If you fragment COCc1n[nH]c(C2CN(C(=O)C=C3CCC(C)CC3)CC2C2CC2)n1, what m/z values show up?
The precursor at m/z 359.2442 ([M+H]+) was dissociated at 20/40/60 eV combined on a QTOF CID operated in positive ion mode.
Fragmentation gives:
67.055 6
81.071 5
93.071 12
109.102 12
133.077 5
134.083 5
137.097 46
162.103 8
163.122 9
191.130 6
223.156 100
359.245 43
